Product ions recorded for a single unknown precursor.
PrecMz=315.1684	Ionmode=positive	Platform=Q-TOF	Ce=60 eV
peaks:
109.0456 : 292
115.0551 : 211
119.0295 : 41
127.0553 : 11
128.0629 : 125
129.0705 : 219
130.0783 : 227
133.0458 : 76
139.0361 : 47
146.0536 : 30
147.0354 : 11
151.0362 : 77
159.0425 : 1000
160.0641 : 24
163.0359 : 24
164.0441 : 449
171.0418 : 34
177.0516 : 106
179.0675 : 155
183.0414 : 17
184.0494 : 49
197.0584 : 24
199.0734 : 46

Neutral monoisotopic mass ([M+H]+): 315.1684 - 1.0073 = 314.1611 Da
My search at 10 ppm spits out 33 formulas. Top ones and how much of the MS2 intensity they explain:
C16H21F3N2O +1.7 ppm, 95%
C14H18N8O +2.4 ppm, 86%
C19H20F2N2 +5.3 ppm, 64%
C12H28FN2O2PS +5.8 ppm, 73%
C13H22N4O5 +6.7 ppm, 68%
The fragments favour C16H21F3N2O (+1.7 ppm; RDBE 6).
Fragment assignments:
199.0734 C11H10F3+, loss of C5H12N2O
184.0494 C10H7F3+, loss of C6H15N2O
177.0516 C11H7F2+, loss of C5H15FN2O
171.0418 C9H6F3+, loss of C7H16N2O
159.0425 C8H6F3+, loss of C8H16N2O
130.0783 C10H10+, loss of C6H12F3N2O
Pieces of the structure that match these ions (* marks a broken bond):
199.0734 *C(c1cccc(C(F)(F)F)c1)C1CC1
159.0425 *C(*)c1cccc(C(F)(F)F)c1
130.0783 *c1cccc(C(*)C2CC2)c1
We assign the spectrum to 2-({cyclopropyl[3-(trifluoromethyl)phenyl]methyl}amino)-N,N-dimethylpropanamide, formula C16H21F3N2O, SMILES CC(NC(c1cccc(C(F)(F)F)c1)C1CC1)C(=O)N(C)C.
